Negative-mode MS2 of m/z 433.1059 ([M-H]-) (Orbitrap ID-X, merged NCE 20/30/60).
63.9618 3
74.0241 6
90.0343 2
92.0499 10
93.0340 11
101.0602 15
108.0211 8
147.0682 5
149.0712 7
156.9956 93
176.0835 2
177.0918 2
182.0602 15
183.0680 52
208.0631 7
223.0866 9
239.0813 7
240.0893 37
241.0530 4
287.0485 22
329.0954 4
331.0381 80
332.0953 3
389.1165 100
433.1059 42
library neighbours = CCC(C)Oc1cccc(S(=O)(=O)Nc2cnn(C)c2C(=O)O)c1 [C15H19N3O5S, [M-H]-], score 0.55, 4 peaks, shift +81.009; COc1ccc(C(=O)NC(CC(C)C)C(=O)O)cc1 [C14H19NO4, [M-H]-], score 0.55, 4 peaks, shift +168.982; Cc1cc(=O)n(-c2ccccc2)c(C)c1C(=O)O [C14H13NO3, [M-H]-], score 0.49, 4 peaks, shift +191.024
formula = C20H22N2O7S
diagnostic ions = 74.0241 = glycinate
class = Benzene and substituted derivatives / Benzoic acids and derivatives
groups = carboxylic acid, ester, amide, aniline nitrogen, sulfonamide, benzene ring
smiles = CC(C)(C)C(=O)Oc1ccc(S(=O)(=O)Nc2ccccc2C(=O)NCC(=O)O)cc1
name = Sivelestat
